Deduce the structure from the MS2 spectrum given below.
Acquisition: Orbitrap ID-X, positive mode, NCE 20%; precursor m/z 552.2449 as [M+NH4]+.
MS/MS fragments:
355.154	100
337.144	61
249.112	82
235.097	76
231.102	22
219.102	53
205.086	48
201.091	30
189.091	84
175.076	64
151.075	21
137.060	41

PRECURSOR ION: C27H38NO11+
FORMULA: C27H34O11
RDBE: 11
GROUPS: alcohol; methoxy; glycoside; benzene ring
SMILES: COc1ccc(C2OCC3C(c4ccc(OC5OC(CO)C(O)C(O)C5O)c(OC)c4)OCC23)cc1OC
NAME: Phillyrin
MAIN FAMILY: Oleaceae
